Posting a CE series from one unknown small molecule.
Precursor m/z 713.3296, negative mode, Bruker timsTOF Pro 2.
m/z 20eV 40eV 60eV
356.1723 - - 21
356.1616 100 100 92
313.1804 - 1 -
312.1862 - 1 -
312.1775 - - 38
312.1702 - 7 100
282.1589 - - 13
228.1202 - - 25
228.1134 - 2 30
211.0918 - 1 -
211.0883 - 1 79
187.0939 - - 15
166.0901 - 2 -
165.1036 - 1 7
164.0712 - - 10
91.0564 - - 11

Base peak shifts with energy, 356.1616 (C19H22N3O4-) first, then 312.1702 (C18H22N3O2-) at the top of the ramp.
- Give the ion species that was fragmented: [2M-H]-
- Fragment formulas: 356.1616 C19H22N3O4-, 312.1702 C18H22N3O2-, 228.1134 C13H14N3O-, 211.0883 C13H11N2O-, 164.0712 C9H10NO2-, 91.0564 C7H7-
- Top-ranked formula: C19H23N3O4
- Assigned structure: c1cccc(CN(CC(=O)O)C(=O)c2cnn(C3CCOCC3)c2C)c1
- Annotated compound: 2-{N-benzyl-1-[5-methyl-1-(oxan-4-yl)-1H-pyrazol-4-yl]formamido}acetic acid
